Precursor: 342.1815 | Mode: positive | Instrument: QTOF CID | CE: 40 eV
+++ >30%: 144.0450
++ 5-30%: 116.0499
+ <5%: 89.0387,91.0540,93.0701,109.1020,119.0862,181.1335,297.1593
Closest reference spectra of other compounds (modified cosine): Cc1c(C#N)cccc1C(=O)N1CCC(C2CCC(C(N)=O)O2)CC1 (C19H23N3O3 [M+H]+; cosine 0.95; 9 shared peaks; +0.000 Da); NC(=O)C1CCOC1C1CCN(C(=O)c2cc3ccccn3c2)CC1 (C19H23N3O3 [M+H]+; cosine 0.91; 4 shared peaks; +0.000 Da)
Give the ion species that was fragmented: [M+H]+
Suggest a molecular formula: C19H23N3O3
Lost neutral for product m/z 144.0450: C10H18N2O2
What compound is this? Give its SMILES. Cc1cc(C#N)ccc1C(=O)N1CCC(C2CCC(C(N)=O)O2)CC1
Putative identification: (2R,5S)-5-[1-(4-cyano-2-methylbenzoyl)piperidin-4-yl]oxolane-2-carboxamide
